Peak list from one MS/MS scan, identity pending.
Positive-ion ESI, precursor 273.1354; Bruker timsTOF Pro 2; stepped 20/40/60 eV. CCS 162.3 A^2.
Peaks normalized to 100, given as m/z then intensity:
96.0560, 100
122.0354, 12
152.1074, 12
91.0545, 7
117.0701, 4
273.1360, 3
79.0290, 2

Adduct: [M+H]+
Neutral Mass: 272.1273
Precursor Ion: C14H17N4O2+
Formula: C14H16N4O2
Rdbe: 9
Groups: alcohol; urea; benzene ring
Smiles: O=C(Nc1cccnn1)NC(CO)Cc1ccccc1
